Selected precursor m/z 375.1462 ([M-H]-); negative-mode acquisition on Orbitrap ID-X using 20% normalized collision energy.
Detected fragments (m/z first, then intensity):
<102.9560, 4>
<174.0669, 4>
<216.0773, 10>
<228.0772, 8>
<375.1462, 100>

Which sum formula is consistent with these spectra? C21H20N4O3. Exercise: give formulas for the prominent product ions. 228.0772 C12H10N3O2-, 216.0773 C11H10N3O2-, 174.0669 C9H8N3O-. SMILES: O=C(CCC1Cc2ccccc2NC1=O)Nc1c(-c2ccccc2)[nH][nH]c1=O.
